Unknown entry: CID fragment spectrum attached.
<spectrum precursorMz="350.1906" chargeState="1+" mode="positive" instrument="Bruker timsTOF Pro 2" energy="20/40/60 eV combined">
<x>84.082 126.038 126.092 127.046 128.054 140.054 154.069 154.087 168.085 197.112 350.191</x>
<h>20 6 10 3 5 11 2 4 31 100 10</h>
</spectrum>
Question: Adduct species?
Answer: [M+H]+
Question: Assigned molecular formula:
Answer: C18H27N3O2S
Question: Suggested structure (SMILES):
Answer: CC(=O)NC1(C(=O)N2CCCC(c3nc(C)c(C)s3)C2)CCCC1
